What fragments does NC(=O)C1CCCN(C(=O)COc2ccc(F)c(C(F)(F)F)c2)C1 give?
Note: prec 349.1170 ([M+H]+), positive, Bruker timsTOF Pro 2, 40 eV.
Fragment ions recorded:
152.0713, 100
94.0661, 52
193.0282, 46
124.0767, 16
276.1015, 15 "C13H14F4NO+"
97.0895, 13 "C6H11N+"
125.0841, 12 "C7H11NO+"
84.0820, 11 "C5H10N+"
165.0327, 8 "C7H5F4+"
83.0745, 7 "C5H9N+"
145.0268, 6
96.0816, 6 "C6H10N+"
163.0169, 5 "C7H3F4+"
304.0962, 4 "C14H14F4NO2+"
112.0766, 4 "C6H10NO+"
126.0916, 3 "C7H12NO+"
CCS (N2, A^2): 174.7
